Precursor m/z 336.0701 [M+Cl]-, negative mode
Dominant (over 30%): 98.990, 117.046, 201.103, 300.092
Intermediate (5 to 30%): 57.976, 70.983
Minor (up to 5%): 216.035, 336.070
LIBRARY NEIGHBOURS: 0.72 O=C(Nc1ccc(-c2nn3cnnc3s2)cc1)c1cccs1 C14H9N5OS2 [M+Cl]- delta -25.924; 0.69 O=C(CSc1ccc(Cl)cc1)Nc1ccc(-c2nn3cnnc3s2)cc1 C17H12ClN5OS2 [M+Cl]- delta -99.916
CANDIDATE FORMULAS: C11H22ClFNO3P (-1.0 ppm), C12H20N3O2PS (-2.3 ppm), C13H20ClN3OS (-2.9 ppm), C14H15N5OS (+3.2 ppm); 19 CHNOPSFCl formulas within 5 ppm
FORMULA: C14H15N5OS
PRECURSOR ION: C14H15ClN5OS-
SMILES: CC(C)CC(=O)Nc1cccc(-c2nn3cnnc3s2)c1
INSTRUMENT: Orbitrap ID-X, MSn scans merged into one pseudo-MS2
COLLISION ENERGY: stepped or merged NCE 15/20/40/60
